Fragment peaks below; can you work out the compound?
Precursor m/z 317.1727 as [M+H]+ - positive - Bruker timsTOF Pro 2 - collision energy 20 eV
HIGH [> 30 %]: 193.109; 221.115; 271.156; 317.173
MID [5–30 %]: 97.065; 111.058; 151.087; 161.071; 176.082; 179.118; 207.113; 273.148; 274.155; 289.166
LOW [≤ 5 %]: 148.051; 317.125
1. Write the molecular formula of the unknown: C15H20N6O2
2. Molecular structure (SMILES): CC1(C)CC1C(=O)Nc1ncccc1OCCCc1nn[nH]n1
